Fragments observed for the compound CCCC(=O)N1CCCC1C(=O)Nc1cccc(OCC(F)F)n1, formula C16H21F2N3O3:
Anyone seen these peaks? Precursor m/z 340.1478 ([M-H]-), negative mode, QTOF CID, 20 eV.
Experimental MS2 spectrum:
Mass	340.1486	300.1362	270.1063	250.0999	230.0935	133.0404
intensity	624	61	999	21	50	50
